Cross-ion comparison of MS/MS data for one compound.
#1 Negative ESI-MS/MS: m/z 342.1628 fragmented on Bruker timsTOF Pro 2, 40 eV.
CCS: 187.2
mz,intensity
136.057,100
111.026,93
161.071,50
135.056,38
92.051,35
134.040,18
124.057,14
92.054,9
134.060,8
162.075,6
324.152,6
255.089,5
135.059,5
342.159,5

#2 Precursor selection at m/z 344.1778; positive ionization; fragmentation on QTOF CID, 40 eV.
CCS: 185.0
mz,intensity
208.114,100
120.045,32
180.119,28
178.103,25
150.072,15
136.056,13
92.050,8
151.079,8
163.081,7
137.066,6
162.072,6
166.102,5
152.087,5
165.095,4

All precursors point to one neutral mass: 343.1701 from 342.1628 as [M-H]-; 343.1705 from 344.1778 as [M+H]+.
{"formula": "C19H22FN3O2", "fragments": "from the [M+H]+ precursor, 208.114 C12H15FNO+, 180.119 C11H15FN+, 178.103 C11H13FN+, 150.072 C9H9FN+, 120.045 C7H6NO+", "smiles": "N1(c2ccc(F)cc2C(C)NC(=O)c2cncc(C)c2)CCOCC1"}
